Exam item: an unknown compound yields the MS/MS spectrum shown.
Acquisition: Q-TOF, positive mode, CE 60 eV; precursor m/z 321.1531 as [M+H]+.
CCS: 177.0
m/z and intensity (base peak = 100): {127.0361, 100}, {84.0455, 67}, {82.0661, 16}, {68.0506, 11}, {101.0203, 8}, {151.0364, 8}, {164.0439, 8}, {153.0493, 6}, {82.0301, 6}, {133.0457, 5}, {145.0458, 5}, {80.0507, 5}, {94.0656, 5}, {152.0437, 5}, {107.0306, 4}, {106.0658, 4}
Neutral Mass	320.1449
Fragments	127.0361 C7H5F2+; 84.0455 C4H6NO+; 82.0661 C5H8N+
Formula	C16H18F2N4O
Rdbe	9
Smiles	C1CC(Cc2ccc(F)c(F)c2)CCN1C(=O)c1cn(C)nn1
